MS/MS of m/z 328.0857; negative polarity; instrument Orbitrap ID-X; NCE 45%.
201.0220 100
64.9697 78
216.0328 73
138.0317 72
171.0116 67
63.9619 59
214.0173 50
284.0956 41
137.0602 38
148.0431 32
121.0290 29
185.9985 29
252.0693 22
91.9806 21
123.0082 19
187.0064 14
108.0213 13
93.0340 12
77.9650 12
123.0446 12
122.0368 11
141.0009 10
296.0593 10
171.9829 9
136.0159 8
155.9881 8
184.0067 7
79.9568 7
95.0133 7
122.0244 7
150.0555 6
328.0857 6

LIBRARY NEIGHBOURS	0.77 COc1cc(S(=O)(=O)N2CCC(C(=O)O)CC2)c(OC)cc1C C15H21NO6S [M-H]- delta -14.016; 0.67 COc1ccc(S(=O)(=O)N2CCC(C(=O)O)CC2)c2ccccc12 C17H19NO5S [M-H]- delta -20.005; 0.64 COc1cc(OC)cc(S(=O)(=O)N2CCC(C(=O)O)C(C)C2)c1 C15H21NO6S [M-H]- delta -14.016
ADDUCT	[M-H]-
FORMULA	C14H19NO6S
SMILES	COc1ccc(S(=O)(=O)N2CCC(C(=O)O)CC2)c(OC)c1
